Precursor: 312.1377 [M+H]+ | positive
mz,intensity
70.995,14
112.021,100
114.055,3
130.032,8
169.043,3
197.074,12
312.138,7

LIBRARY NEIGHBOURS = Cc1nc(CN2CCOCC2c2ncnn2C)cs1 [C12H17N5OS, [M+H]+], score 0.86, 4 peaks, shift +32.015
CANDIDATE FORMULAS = C14H21N3O3S (+0.2 ppm), C12H23F2N3S2 (+0.9 ppm), C14H18F5NO (-1.4 ppm); 15 CHNOPSFCl formulas within 5 ppm
FORMULA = C14H21N3O3S
PRECURSOR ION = C14H22N3O3S+
FRAGMENTS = 197.074 C9H13N2OS+, 112.021 C5H6NS+
SMILES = Cc1nc(CN2CCOC(C(=O)N3CCOCC3)C2)cs1
INSTRUMENT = Orbitrap ID-X
COLLISION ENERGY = NCE 45
